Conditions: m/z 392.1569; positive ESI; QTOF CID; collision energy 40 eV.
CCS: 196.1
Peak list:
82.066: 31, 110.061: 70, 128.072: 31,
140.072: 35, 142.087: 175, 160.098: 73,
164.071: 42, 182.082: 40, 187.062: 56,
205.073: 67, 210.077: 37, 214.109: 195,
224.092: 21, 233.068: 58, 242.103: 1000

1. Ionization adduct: [M+H]+
2. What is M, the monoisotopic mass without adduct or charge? 391.1492
3. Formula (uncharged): C17H21N5O6
4. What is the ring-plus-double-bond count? 10
5. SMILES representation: COC(=O)C1CC(O)CN(C(=O)CCC(=O)Nc2ccc3[nH]c(=O)[nH]c3n2)C1
